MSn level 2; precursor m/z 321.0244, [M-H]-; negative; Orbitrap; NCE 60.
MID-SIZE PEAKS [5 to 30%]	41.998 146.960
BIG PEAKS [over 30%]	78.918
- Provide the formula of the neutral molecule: C14H15BrN2O2
- Key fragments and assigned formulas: 78.918 Br-, 41.998 CNO-
- Structure, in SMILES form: Cn1cccc1C(O)CNC(=O)c1ccccc1Br
